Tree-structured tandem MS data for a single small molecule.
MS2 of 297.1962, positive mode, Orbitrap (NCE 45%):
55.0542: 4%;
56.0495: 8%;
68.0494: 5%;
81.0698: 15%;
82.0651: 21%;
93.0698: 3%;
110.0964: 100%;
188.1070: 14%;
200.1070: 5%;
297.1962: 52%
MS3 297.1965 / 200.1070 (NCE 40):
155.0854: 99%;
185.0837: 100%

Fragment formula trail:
C19H25N2O+, minus C6H11N gives C13H14NO+
Note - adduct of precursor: [M+H]+
Formula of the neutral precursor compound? C19H24N2O
What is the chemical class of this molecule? Organoheterocyclic compounds > Isoquinolines and derivatives > Isoquinolones and derivatives
What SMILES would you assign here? O=C1c2cccc3c2C(CCC3)CN1C1CN2CCC1CC2
Give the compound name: Palonosetron
